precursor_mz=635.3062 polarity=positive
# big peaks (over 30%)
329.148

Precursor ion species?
[2M+Na]+
Formula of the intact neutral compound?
C16H22N2O4
Fragment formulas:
329.148 C16H22N2NaO4+
Instrument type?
Bruker timsTOF Pro 2
Collision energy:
20 eV
Collision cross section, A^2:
239.5
